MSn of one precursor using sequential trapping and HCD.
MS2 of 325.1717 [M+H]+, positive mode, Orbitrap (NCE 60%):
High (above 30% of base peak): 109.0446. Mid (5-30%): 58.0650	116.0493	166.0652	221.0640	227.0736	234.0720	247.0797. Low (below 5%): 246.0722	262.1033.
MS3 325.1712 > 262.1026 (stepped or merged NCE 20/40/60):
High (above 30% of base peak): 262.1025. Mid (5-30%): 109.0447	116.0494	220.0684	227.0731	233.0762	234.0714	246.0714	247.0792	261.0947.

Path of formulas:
C20H22FN2O+ -(C2H9NO)-> C18H13FN+
Q: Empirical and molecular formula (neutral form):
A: C20H21FN2O
Q: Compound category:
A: Phenylbutylamines
Q: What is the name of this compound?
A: Escitalopram
Q: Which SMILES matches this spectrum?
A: CN(C)CCCC1(c2ccc(F)cc2)OCc2cc(C#N)ccc21
